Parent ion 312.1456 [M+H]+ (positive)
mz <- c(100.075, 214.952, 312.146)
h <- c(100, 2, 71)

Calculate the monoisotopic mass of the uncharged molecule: 311.1382. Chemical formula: C16H17N5O2. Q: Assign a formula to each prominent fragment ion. 100.075 C5H10NO+. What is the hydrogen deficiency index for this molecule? 11. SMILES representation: N#Cc1cnn(-c2ccccc2)c1NC(=O)CN1CCOCC1. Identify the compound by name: N-(4-cyano-2-phenylpyrazol-3-yl)-2-morpholin-4-ylacetamide. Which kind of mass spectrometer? Orbitrap ID-X. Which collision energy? NCE 20.
